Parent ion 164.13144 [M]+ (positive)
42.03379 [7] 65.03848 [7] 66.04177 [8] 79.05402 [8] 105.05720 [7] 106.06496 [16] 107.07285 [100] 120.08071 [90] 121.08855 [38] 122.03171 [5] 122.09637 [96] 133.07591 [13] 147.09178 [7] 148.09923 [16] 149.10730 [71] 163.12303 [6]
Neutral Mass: 164.1313
Candidate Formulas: C7H17FN2O (-3.1 ppm), C10H16N2 (+3.9 ppm)
Formula: C10H16N2
Smiles: CN(C)c1ccc(N(C)C)cc1
Instrument: Orbitrap ID-X
Collision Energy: NCE 60%
